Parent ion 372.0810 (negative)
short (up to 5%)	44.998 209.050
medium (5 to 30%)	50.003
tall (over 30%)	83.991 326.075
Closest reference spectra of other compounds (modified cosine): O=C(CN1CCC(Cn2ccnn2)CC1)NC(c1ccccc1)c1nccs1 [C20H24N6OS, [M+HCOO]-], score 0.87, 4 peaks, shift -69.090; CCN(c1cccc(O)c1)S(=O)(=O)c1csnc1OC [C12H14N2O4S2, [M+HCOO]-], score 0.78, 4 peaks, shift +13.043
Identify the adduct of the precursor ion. [M+HCOO]-
Neutral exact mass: 327.0824
Formula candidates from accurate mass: C10H11F2N9S (+0.5 ppm), C12H17N5O2S2 (+1.3 ppm), C14H15ClF5N (+4.5 ppm); 34 CHNOPSFCl formulas within 5 ppm
Molecular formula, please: C12H17N5O2S2
MS2 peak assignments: 326.075 C12H16N5O2S2-; 83.991 C3H2NS-
What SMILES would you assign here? s1ccc(C(=O)NCC(C)Nc2nc(CCOC)ns2)n1
Instrument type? Orbitrap ID-X
CE: stepped or merged NCE 15/20/60
